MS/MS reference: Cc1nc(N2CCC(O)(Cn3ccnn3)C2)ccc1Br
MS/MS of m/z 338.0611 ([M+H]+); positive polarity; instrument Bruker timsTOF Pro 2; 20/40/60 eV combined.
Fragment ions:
142.950 20
169.960 37
198.987 100
213.003 10
239.019 8
251.018 19
338.061 81
